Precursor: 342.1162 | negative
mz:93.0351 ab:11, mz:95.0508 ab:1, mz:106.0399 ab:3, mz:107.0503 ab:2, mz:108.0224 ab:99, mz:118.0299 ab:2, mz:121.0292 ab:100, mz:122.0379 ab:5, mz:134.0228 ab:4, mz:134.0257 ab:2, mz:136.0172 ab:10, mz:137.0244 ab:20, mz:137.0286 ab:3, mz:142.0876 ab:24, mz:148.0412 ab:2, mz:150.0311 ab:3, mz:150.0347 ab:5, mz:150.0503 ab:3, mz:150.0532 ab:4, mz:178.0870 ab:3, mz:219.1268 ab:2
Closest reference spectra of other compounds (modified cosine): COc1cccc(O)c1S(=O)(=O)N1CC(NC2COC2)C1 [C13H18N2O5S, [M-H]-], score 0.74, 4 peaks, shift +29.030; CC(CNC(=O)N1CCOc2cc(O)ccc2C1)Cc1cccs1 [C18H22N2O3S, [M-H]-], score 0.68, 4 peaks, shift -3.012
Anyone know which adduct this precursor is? [M-H]-
Formulas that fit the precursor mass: C16H19F2NO5 (+1.0 ppm), C10H23FN5O3PS (-2.5 ppm), C13H26ClNO5S (+4.2 ppm); 64 CHNOPSFCl formulas within 10 ppm
What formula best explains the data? C16H19F2NO5
Major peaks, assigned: 142.0876 C7H12NO2-; 137.0244 C7H5O3-; 122.0379 C7H6O2-; 121.0292 C7H5O2-; 93.0351 C6H5O-
So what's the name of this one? 1-{[6-(difluoromethoxy)-1,3-dioxaindan-5-yl]methyl}-5-methylpiperidine-3-carboxylic acid
Suggested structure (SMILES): CC1CC(C(=O)O)CN(Cc2cc3c(cc2OC(F)F)OCO3)C1
MS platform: Bruker timsTOF Pro 2
CE: 60 eV
Collision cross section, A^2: 179.8
